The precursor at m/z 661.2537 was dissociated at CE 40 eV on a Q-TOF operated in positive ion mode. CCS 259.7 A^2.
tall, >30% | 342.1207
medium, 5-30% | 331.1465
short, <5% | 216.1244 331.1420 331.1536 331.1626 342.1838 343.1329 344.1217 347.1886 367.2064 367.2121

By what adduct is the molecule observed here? [2M+Na]+. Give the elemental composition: C19H17N3O2. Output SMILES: O=C(c1n[nH]c(=O)c2ccccc12)N1CCC(c2ccccc2)C1. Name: 4-(3-phenylpyrrolidine-1-carbonyl)-1,2-dihydrophthalazin-1-one.
